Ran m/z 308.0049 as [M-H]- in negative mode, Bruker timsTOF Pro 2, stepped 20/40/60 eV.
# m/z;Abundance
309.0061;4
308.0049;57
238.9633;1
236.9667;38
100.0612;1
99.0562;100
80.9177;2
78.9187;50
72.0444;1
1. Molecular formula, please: C12H12BrN3O2
2. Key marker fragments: 78.9187 = bromide
3. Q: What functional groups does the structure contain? amide, benzene ring, aryl bromide
4. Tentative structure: c1(-c2cccc(Br)c2)noc(CC(=O)NCC)n1
